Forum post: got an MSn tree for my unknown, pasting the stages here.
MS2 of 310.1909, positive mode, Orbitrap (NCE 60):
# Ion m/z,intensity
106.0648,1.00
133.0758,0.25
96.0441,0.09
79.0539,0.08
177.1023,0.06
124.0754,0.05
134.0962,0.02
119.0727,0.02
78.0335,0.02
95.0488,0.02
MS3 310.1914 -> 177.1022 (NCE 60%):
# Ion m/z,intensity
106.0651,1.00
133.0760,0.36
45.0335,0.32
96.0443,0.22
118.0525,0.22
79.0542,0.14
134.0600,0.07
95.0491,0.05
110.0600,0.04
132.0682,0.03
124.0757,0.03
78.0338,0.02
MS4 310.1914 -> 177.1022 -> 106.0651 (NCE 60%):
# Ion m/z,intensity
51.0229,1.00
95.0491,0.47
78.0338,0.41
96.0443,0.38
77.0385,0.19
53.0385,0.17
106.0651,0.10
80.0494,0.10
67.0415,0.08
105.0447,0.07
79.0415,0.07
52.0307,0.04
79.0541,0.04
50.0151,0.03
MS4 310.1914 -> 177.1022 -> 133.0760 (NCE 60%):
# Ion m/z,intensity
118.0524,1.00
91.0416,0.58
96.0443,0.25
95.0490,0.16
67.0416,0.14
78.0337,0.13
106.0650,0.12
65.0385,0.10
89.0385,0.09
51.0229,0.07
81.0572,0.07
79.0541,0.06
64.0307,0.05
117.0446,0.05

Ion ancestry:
C19H24N3O+ -(C9H11N)-> C10H13N2O+ -(C3H5NO)-> C7H8N+
C19H24N3O+ -(C9H11N)-> C10H13N2O+ -(C2H4O)-> C8H9N2+
Q: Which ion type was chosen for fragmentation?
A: [M+H]+
Q: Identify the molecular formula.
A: C19H23N3O
Q: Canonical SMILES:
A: CCc1cccnc1C(=O)N1CCN(c2cccc(C)c2)CC1
